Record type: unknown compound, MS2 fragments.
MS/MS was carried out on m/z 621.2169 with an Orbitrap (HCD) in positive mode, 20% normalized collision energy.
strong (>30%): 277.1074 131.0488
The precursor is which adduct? [M+H]+. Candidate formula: C30H36O14. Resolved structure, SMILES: CC1=CC(=O)C2(OC3OC(C)C(O)C(OC(=O)C=Cc4ccccc4)C3O)C=COC(OC3OC(CO)C(O)C(O)C3O)C12.
